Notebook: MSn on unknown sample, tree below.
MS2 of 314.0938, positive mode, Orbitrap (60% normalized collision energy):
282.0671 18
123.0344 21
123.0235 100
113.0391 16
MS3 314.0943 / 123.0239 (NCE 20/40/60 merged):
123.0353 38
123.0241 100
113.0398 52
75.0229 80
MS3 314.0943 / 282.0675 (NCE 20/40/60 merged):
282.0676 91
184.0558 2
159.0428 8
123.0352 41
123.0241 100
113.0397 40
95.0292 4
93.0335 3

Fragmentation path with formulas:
C16H13FN3O3+, minus C9H9N3O2 gives C7H4FO+
C16H13FN3O3+, minus CH4O gives C15H9FN3O2+
What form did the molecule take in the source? [M+H]+. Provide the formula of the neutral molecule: C16H12FN3O3. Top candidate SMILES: COC(=O)Nc1nc2ccc(C(=O)c3ccc(F)cc3)cc2[nH]1. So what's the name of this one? Flubendazole.
